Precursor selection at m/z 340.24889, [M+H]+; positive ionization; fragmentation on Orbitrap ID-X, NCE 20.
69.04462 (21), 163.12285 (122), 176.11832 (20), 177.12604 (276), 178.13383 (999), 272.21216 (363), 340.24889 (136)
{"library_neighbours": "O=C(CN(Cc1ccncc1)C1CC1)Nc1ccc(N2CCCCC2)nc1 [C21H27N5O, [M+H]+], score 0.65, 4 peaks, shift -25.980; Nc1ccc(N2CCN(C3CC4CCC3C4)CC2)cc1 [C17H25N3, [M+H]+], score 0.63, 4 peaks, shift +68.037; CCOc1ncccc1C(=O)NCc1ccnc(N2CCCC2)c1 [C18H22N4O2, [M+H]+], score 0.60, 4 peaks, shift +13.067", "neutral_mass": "339.2423", "candidate_formulas": "C19H33NO4 (+1.9 ppm), C20H29N5 (-2.0 ppm), C14H34ClN5O2 (+4.5 ppm); 7 CHNOPSFCl formulas within 5 ppm", "formula": "C20H29N5", "fragments": "272.21216 C17H26N3+, 178.13383 C10H16N3+, 177.12604 C10H15N3+", "smiles": "C1CCN(c2cc(CNC(c3ncc[nH]3)C3CCCCC3)ccn2)C1"}
